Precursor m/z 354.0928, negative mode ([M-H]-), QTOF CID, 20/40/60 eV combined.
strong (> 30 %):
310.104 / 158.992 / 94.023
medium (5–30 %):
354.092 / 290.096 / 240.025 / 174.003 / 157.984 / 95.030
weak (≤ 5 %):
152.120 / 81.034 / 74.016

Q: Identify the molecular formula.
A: C15H18FN3O4S
Q: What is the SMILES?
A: c1c(S(=O)(=O)Nc2ccn(CCC(C)C)n2)ccc(C(=O)O)c1F
